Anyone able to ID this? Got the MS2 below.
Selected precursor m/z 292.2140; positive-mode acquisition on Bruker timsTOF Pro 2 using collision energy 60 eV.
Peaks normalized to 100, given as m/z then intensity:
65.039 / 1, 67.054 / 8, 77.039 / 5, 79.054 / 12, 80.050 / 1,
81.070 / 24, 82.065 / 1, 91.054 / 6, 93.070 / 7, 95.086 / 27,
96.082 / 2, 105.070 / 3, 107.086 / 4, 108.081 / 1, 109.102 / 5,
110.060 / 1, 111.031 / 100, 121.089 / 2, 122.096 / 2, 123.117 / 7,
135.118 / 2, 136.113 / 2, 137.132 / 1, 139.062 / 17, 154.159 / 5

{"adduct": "[M+H]+", "formula": "C15H25N5O", "smiles": "C12(C)CCC(CN(C(=O)Nc3cn(CC)nn3)C1)C2(C)C"}
